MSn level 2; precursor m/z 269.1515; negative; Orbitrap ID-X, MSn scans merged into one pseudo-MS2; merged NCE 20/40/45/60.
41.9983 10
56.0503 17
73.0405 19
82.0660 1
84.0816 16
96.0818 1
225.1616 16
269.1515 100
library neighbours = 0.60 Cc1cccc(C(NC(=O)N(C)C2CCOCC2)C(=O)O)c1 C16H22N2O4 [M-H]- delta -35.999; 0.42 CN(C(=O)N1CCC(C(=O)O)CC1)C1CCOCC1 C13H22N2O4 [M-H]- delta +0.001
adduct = [M-H]-
formula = C13H22N2O4
fragments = 225.1616 C12H21N2O2-, 84.0816 C5H10N-, 73.0405 C2H5N2O-, 56.0503 C3H6N-, 41.9983 CNO-
neutral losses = CO2 (carbon dioxide) to 225.1616
diagnostic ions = 41.9983 = cyanate
smiles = CN(C(=O)N1CCCC(C(=O)O)C1)C1CCOCC1
